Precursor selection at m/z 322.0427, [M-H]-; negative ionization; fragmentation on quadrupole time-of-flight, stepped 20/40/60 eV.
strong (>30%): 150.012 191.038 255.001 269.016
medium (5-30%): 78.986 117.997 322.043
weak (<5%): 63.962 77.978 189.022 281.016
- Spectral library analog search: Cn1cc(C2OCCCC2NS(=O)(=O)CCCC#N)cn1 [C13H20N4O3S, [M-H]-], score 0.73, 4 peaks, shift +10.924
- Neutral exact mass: 323.0495
- Candidate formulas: C14H14ClN3O2S (+1.4 ppm), C9H14N3O8P (-5.8 ppm), C9H16F3NO4S2 (+8.3 ppm); 85 CHNOPSFCl formulas within 10 ppm
- MolecularFormula: C14H14ClN3O2S
- Give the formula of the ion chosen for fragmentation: C14H13ClN3O2S-
- Which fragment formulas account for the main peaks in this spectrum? 269.016 C11H10ClN2O2S-, 255.001 C10H8ClN2O2S-, 191.038 C10H8ClN2-, 78.986 CH3O2S-, 77.978 CH2O2S-
- Which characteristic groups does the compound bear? sulfone, nitrile, benzene ring, pyrazole, aryl chloride
- Proposed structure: c1cn(-c2ccc(Cl)cc2)nc1CS(=O)(=O)CCCC#N
